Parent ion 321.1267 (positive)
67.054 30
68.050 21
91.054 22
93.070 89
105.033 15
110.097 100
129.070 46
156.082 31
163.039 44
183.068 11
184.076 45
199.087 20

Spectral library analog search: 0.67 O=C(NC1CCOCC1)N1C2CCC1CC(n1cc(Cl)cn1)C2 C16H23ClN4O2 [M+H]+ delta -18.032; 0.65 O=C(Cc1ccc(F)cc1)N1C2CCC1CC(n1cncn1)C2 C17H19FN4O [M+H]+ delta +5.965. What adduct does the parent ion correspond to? [M+H]+. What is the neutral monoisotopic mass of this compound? 320.1195. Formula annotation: C16H20N2O3S. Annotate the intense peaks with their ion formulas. 199.087 C12H11N2O+; 184.076 C12H10NO+; 110.097 C7H12N+; 105.033 C7H5O+; 93.070 C7H9+; 91.054 C7H7+; 68.050 C4H6N+; 67.054 C5H7+. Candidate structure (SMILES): CSC1CC2CCC(C1)N2C(=O)Nc1ccc2c(c1)OCO2. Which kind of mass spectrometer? Orbitrap ID-X. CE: NCE 60.
